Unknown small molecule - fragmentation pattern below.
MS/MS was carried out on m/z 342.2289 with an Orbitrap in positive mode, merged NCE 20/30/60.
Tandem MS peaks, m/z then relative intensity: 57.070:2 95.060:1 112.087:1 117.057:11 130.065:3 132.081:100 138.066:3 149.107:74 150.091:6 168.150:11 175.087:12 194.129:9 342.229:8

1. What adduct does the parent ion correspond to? [M+H]+
2. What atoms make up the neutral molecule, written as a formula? C19H27N5O
3. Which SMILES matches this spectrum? CCc1c(NC(=O)NC2CCCc3cccnc32)cnn1CC(C)C
